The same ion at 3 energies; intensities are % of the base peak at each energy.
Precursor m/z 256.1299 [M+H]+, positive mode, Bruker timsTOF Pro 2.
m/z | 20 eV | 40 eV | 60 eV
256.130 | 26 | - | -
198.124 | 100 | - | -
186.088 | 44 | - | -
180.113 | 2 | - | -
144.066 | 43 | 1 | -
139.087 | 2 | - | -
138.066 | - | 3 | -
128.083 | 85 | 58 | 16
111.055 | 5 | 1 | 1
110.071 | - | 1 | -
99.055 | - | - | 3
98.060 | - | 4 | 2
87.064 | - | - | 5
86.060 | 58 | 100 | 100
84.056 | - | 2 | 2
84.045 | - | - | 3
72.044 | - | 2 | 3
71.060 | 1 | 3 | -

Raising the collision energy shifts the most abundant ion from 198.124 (C9H16N3O2+) to 86.060 (C4H8NO+).
{"formula": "C11H17N3O4", "smiles": "CC(C)c1nc(C2CN(C(=O)CO)CCO2)no1", "name": "2-hydroxy-1-{2-[5-(propan-2-yl)-1,2,4-oxadiazol-3-yl]morpholin-4-yl}ethan-1-one"}
